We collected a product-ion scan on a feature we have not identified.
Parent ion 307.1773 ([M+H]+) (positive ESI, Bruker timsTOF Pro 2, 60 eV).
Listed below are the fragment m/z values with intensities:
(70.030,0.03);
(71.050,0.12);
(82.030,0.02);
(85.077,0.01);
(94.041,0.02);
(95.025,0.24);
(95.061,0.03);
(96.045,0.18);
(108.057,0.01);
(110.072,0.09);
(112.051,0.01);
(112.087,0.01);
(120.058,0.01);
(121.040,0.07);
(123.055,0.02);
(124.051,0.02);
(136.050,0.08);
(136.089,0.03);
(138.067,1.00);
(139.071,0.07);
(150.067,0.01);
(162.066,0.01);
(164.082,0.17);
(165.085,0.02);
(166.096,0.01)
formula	C15H22N4O3
smiles	CCOc1ccnc(N2CCN(C(=O)C3CCCO3)CC2)n1
